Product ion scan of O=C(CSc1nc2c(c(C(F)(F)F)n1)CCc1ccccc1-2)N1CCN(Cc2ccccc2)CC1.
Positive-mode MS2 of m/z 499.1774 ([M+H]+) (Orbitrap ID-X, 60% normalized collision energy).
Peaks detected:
strong (>30%): 91.0543 [C7H7+] 295.0515 [C14H10F3N2S+]
medium (5-30%): 85.0761 [C4H9N2+] 110.0214 177.1390 [C11H17N2+] 236.0685 267.0742
weak (<5%): 65.0386 [C5H5+] 167.0733 216.0623 [C13H8F2N+] 237.0762 275.0453 [C14H9F2N2S+]
